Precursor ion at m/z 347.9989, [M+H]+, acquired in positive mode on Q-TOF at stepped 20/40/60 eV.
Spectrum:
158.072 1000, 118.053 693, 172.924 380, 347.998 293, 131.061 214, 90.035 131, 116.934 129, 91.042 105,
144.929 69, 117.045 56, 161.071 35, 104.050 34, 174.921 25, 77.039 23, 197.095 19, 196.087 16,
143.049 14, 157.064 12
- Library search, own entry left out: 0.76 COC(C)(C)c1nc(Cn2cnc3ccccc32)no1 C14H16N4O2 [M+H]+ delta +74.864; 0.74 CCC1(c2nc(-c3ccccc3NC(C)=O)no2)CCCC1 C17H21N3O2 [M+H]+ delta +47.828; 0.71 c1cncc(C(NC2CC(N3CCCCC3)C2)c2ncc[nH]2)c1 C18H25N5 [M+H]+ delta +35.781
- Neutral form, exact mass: 346.9906
- Formula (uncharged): C14H10BrN3O3
- Annotated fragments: 158.072 C9H8N3+, 118.053 C7H6N2+, 116.934 C3H2Br+, 91.042 C6H5N+, 90.035 C6H4N+
- Do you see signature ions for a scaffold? 77.039 = phenyl
- Anyone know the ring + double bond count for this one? 11
- Which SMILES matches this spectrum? CC(=O)Nc1ccccc1-c1noc(-c2coc(Br)c2)n1
